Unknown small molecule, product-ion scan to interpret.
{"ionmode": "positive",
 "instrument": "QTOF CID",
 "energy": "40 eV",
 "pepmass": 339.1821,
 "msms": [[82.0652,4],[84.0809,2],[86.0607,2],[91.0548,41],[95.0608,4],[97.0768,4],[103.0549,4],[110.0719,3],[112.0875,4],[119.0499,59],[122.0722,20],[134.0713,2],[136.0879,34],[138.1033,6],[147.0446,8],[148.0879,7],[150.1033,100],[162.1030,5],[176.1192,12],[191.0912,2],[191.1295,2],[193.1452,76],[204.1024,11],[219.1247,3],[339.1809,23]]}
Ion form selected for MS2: [M+H]+. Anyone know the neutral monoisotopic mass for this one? 338.1743. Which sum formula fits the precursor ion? C19H23N4O2+. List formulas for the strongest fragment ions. 193.1452 C10H17N4+, 150.1033 C8H12N3+, 136.0879 C7H10N3+, 119.0499 C8H7O+, 91.0548 C7H7+. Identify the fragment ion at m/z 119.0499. C8H7O+. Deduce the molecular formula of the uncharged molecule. C19H22N4O2. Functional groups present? amide; aniline nitrogen; benzene ring. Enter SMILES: Cc1ccc(N2CCCN(C(=O)C3Cc4ccccc4O3)CC2)nn1.
